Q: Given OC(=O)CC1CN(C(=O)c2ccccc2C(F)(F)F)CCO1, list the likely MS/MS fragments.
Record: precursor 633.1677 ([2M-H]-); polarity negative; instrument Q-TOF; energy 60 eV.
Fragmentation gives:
strong (>30%): 145.027 [C7H4F3-] 189.017
medium (5-30%): 158.061 [C10H8NO-] 172.076 [C11H10NO-] 202.085 [C10H11F3N-]
